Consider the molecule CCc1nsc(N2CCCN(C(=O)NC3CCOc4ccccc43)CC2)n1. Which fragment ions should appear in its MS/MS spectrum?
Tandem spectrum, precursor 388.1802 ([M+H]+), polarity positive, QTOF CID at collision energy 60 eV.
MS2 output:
- 77.0391/8
- 79.0546/9
- 103.0547/12
- 105.0701/100
- 115.0327/3
- 115.0545/3
- 133.0654/53
- 142.0441/3
- 156.0600/3
- 170.0762/3
- 211.0661/4
- 239.0974/2
